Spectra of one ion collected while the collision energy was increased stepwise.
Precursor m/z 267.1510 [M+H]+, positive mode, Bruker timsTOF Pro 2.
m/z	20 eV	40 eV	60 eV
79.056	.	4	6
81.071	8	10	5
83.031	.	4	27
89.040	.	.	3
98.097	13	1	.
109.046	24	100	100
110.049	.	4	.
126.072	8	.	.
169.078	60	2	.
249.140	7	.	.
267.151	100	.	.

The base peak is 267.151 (C14H20FN2O2+) when the collision energy is low and 109.046 (C7H6F+) when it is high.
{"formula": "C14H19FN2O2", "smiles": "O=C(NCc1cccc(F)c1)NC1CCC(O)CC1", "name": "1-[(3-fluorophenyl)methyl]-3-(4-hydroxycyclohexyl)urea"}
